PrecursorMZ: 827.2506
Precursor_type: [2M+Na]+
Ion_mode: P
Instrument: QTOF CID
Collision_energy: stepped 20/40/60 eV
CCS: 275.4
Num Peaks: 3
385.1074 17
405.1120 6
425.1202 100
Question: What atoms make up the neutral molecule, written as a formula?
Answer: C20H17F3N4O2
Question: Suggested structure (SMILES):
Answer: Cc1ccc(C(=O)Nc2c(C(F)F)n[nH]c2C)cc1NC(=O)c1ccccc1F
